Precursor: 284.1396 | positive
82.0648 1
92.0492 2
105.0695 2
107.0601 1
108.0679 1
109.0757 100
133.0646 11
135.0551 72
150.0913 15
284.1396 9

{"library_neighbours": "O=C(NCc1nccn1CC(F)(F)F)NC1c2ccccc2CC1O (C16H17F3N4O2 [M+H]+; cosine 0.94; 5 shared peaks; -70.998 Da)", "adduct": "[M+H]+", "formula": "C16H17N3O2", "precursor_ion": "C16H18N3O2+", "groups": "alcohol, urea, benzene ring, pyridine", "smiles": "O=C(Nc1ccncc1C)NC1c2ccccc2CC1O", "instrument": "Orbitrap ID-X", "collision_energy": "merged NCE 20/30/60"}
